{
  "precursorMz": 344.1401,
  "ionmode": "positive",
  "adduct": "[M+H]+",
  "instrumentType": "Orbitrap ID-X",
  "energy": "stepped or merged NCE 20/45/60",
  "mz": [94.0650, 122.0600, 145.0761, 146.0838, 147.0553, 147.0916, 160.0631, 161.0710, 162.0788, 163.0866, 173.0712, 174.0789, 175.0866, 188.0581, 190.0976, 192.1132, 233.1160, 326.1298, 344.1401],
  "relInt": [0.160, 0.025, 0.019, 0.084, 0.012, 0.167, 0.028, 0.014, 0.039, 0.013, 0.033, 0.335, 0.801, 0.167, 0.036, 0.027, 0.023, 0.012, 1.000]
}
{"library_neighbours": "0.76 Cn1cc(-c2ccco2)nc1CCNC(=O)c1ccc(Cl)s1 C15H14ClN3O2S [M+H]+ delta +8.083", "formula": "C18H18FN3O3", "fragments": "175.0866 C10H11N2O+; 174.0789 C10H10N2O+; 147.0916 C9H11N2+", "rdbe": "11", "smiles": "Cn1cc(-c2ccco2)nc1CCNC(=O)COc1ccc(F)cc1"}
